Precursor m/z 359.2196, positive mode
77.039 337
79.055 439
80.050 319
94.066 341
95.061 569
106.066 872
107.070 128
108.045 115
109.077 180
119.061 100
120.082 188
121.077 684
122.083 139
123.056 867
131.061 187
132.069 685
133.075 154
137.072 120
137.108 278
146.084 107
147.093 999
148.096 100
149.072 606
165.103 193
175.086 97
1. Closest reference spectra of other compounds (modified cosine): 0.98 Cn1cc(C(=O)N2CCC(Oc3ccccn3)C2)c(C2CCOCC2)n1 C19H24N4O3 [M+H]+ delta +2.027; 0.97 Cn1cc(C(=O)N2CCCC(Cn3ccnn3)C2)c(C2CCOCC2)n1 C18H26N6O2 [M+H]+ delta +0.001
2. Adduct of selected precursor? [M+H]+
3. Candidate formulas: C18H26N6O2 (+1.7 ppm), C23H31FS (-2.0 ppm), C26H27F (+7.4 ppm); 41 CHNOPSFCl formulas within 10 ppm
4. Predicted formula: C18H26N6O2
5. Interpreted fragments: 147.093 C9H11N2+; 132.069 C8H8N2+; 123.056 C6H7N2O+; 121.077 C7H9N2+; 106.066 C7H8N+
6. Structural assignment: Cn1cc(C(=O)N2CCCC(Cn3cncn3)C2)c(C2CCOCC2)n1
7. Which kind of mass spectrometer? Bruker timsTOF Pro 2
8. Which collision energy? 60 eV
9. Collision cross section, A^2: 178.8
